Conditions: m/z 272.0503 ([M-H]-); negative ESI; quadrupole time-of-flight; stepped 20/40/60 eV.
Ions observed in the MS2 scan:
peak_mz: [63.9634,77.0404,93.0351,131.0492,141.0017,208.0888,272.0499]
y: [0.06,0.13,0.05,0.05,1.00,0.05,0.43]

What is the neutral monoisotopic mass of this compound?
273.0572
Elemental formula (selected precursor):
C13H10N3O2S-
Fragment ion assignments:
141.0017 C6H5O2S-, 77.0404 C6H5-, 63.9634 O2S-
Annotation, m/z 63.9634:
O2S-
m/z 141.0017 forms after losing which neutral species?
C7H5N3
Neutral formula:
C13H11N3O2S
Compute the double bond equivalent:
10
Anyone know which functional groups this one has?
aniline nitrogen; sulfonamide; benzene ring; imidazole
Connectivity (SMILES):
O=S(=O)(Nc1cccc2[nH]cnc12)c1ccccc1
